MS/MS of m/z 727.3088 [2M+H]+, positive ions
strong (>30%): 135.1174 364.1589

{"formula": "C19H25NO4S", "fragments": "364.1589 C19H26NO4S+; 135.1174 C10H15+", "rdbe": "8", "smiles": "C12CC3CC(C1)CC(NC(=O)COc1ccc(S(C)(=O)=O)cc1)(C3)C2", "instrument": "Bruker timsTOF Pro 2", "collision_energy": "40 eV", "ccs": "266.7"}
